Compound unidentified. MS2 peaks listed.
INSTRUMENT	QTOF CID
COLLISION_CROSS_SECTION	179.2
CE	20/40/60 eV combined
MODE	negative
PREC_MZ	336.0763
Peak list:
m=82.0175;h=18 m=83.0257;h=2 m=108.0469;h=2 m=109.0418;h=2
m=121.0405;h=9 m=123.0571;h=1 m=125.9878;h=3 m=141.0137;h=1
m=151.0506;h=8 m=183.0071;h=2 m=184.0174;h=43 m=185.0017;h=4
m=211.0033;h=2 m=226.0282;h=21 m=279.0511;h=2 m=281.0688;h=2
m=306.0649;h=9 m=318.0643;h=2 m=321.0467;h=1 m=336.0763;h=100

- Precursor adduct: [M-H]-
- Neutral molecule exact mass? 337.0829
- Fragment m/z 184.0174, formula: C8H7ClNO2-
- Which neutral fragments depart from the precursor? CH2O (formaldehyde) to 306.0649
- Elemental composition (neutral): C15H16ClN3O4
- Rings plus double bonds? 9
- Structure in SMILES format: COc1ccc(C(=O)NC2COCC2Oc2cn[nH]c2)cc1Cl
- Assigned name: 3-chloro-4-methoxy-N-[(3S,4S)-4-(1H-pyrazol-4-yloxy)oxolan-3-yl]benzamide
